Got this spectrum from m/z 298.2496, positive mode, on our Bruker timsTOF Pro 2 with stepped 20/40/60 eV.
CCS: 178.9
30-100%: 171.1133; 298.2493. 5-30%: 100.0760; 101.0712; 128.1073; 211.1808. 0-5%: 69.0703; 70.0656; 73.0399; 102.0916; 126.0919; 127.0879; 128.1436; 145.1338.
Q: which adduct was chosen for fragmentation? [M+H]+. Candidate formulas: C16H31N3O2 (+2.3 ppm), C9H28FN9O (+7.5 ppm), C11H29F2N7 (-9.8 ppm). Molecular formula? C16H31N3O2. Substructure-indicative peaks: 100.0760 = methylene-morpholinium. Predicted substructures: tertiary amine; urea; morpholine. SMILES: CCC1CCC(NC(=O)NCCCN2CCOCC2)CC1.
